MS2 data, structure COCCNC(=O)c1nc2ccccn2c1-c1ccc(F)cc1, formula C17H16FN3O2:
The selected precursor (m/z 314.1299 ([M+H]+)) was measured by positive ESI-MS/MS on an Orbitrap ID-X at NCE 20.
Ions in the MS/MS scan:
314.1296;1.00,257.0720;0.73,282.1037;0.16,296.1195;0.11,238.0774;0.03,239.0620;0.03
